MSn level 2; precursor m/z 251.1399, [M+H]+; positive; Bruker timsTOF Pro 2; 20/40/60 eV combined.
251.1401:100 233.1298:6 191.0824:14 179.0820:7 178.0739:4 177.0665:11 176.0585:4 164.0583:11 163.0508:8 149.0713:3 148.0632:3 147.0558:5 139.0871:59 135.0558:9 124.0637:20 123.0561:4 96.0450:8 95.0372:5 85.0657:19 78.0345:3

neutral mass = 250.1317
formula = C13H18N2O3
smiles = COc1cccnc1N(C)C(=O)C1CCCCO1
name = N-(3-methoxypyridin-2-yl)-N-methyloxane-2-carboxamide
